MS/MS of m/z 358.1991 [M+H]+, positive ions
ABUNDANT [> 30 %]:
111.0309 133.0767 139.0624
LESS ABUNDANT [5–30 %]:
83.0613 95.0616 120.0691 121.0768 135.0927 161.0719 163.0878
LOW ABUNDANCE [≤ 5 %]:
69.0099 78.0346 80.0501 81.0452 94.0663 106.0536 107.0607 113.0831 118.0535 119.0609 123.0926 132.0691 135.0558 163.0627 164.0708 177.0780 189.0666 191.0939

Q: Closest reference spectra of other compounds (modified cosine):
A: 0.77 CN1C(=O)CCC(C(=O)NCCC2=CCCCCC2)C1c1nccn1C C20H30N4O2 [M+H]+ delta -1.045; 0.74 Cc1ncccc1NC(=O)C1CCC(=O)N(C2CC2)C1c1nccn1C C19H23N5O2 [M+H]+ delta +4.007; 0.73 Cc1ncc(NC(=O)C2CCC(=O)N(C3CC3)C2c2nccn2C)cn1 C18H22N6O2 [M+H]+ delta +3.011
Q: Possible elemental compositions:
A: C17H23N7O2 (+1.4 ppm), C14H24FN7O3 (-1.8 ppm), C14H29F2N3O3S (+5.8 ppm), C12H29FN5O4P (-6.4 ppm); 43 CHNOPSFCl formulas within 10 ppm
Q: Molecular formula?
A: C17H23N7O2
Q: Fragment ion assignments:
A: 139.0624 C5H7N4O+, 133.0767 C8H9N2+, 111.0309 C3H3N4O+
Q: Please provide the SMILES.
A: CCn1cnnc1NC(=O)C1CCC(=O)N(C2CC2)C1c1nccn1C
Q: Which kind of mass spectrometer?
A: Bruker timsTOF Pro 2
Q: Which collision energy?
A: 60 eV
Q: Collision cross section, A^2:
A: 187.3
